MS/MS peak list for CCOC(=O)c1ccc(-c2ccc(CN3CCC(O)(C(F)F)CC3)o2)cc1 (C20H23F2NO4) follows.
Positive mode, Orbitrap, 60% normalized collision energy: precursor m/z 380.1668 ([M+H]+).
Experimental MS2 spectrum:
201.0547   1000 "C12H9O3+"; 128.0621   182 "C10H8+"; 129.0699   130 "C10H9+"; 229.0862   62 "C14H13O3+"; 157.0649   49 "C11H9O+"; 145.0649   46 "C10H9O+"; 183.0442   36 "C12H7O2+"; 155.0489   21 "C11H7O+"
